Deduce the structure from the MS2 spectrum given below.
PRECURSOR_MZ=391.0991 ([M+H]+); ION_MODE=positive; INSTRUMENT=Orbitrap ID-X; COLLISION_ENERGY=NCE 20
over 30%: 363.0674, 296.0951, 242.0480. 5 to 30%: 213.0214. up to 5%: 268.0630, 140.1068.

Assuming [M+H]+, subtracting the adduct gives 391.0991 - 1.0073 = 390.0918 Da for the neutral.
Taking C15H22N2O6S2 from the 95 candidates at 5 ppm (-0.3 ppm error, RDBE 6).
Product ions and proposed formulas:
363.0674 C13H19N2O6S2+, loss of ethylene (C2H4)
296.0951 C14H18NO4S+, loss of CH5NO2S
268.0630 C12H14NO4S+, loss of C3H9NO2S
242.0480 C10H12NO4S+, loss of C5H11NO2S
213.0214 C9H9O4S+, loss of C6H14N2O2S
The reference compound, CCOC(=O)c1cccc(S(=O)(=O)N2CCCC(NS(C)(=O)=O)C2)c1, has the formula C15H22N2O6S2.
